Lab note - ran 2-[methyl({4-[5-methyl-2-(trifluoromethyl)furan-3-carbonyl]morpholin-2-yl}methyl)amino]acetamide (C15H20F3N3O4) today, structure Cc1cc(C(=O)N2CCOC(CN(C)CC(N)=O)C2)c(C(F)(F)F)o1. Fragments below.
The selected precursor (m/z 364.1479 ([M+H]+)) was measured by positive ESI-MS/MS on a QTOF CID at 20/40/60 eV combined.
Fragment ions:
strong (>30%): 319.127 [C14H18F3N2O3+] 364.149 [C15H21F3N3O4+]
medium (5-30%): 127.087 [C6H11N2O+] 149.021 [C6H4F3O+] 177.016 [C7H4F3O2+] 344.141 [C15H20F2N3O4+]
weak (<5%): 84.081 [C5H10N+] 101.020 [C5H3F2+] 101.071 [C4H9N2O+] 121.026 [C5H4F3+] 134.024 [C7H4NO2+] 154.030 200.052 [C9H8F2NO2+] 276.084 [C12H13F3NO3+] 297.125
Collision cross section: 175.6
